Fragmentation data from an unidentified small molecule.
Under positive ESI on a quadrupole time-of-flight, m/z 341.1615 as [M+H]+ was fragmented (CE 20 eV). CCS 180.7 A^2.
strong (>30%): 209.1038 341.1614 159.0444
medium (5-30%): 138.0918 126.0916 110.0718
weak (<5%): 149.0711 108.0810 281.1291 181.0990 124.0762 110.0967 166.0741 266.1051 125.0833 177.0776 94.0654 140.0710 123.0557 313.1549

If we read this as [M+H]+, the neutral should be 341.1615 - 1.0073 = 340.1542 Da.
Mass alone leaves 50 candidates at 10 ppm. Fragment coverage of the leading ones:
C15H21FN4O4 -1.4 ppm, 96%
C18H20N4O3 +2.0 ppm, 97%
C13H21ClN8O +4.5 ppm, 94%
C12H21N8O2P +5.0 ppm, 95%
C11H17FN10O2 +6.5 ppm, 95%
Formula C18H20N4O3 matches the most product ion signal (+2.0 ppm, 11 rings plus double bonds).
Fragment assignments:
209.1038 C9H13N4O2+, loss of C9H8O
159.0444 C10H7O2+, loss of C8H14N4O
149.0711 C8H9N2O+, loss of C10H12N2O2
110.0718 C5H8N3+, loss of C13H13NO3
Our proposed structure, COC1CN(C(=O)c2oc3ccccc3c2C)CC1c1cn(C)nn1, matches the formula C18H20N4O3.
